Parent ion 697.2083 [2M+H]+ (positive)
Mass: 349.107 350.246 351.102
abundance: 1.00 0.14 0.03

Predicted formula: C16H17ClN4O3
MS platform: Bruker timsTOF Pro 2
Energy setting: 20 eV
Collision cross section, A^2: 257.5
